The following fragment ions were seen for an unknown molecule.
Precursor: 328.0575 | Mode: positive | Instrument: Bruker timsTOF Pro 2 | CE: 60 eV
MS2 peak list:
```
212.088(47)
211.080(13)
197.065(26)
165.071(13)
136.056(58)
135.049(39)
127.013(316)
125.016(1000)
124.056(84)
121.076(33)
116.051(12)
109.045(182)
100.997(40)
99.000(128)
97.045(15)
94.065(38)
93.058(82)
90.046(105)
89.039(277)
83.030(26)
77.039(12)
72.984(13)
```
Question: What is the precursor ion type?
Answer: [M+H]+
Question: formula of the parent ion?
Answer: C15H16ClFNO2S+
Question: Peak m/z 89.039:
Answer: C7H5+
Question: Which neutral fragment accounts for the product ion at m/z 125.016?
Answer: C8H10FNO2S
Question: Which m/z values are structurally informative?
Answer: 125.016 = chlorobenzyl; 109.045 = fluorobenzyl
Question: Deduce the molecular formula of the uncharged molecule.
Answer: C15H15ClFNO2S
Question: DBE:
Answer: 8
Question: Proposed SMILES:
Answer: CS(=O)(=O)Cc1cc(F)ccc1NCc1ccccc1Cl
